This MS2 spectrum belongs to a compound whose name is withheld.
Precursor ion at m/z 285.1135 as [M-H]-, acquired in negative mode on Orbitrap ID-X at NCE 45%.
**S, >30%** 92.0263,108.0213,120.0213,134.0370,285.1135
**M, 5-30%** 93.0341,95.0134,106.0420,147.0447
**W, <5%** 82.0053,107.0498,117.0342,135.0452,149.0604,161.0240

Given [M-H]-, one obtains M = 285.1135 + 1.0073 = 286.1208 Da.
Note: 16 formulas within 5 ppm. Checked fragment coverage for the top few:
C17H18O4 +0.9 ppm, 99%
C10H18N6O2S -1.5 ppm, 98%
C14H19FO5 -3.1 ppm, 98%
C12H19ClN4O2 +3.9 ppm, 99%
C11H19N4O3P +4.5 ppm, 99%
Coverage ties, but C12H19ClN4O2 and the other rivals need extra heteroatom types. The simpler C17H18O4 is right (+0.9 ppm; RDBE 9).
Fragment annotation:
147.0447 C9H7O2-, loss of C8H10O2
134.0370 C8H6O2-, loss of C9H11O2
120.0213 C7H4O2-, loss of C10H13O2
106.0420 C7H6O-, loss of C10H11O3
92.0263 C6H4O-, loss of C11H13O3
These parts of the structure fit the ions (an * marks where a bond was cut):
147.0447 *CCC(=O)c1ccc(O)cc1
134.0370 *CC(=O)c1ccc(O)cc1
120.0213 *C(=O)c1ccc(O)cc1
92.0263 *c1ccc(O)cc1
Identify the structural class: Phenylpropanoids and polyketides / Linear 1,3-diarylpropanoids
Identified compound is Cochinchinenin A; C17H18O4; c1(O)ccc(C(=O)CCc2c(OC)cccc2OC)cc1
